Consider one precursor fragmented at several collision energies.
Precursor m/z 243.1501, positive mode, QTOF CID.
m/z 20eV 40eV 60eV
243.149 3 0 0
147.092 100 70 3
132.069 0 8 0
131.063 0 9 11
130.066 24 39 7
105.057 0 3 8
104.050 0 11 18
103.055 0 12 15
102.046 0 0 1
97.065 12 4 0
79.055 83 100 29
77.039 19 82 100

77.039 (C6H5+) becomes the base peak at high energy, while 147.092 (C9H11N2+) holds that role at low energy.
1. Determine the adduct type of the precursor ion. [M+H]+
2. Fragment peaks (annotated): 147.092 C9H11N2+; 131.063 C8H7N2+; 130.066 C9H8N+; 104.050 C7H6N+; 103.055 C8H7+; 97.065 C6H9O+; 79.055 C6H7+; 77.039 C6H5+
3. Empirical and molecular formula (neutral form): C15H18N2O
4. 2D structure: CC(NC1C=CC(CO)C1)c1cccc(C#N)c1
5. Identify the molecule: 3-(1-{[(1S,4R)-4-(hydroxymethyl)cyclopent-2-en-1-yl]amino}ethyl)benzonitrile
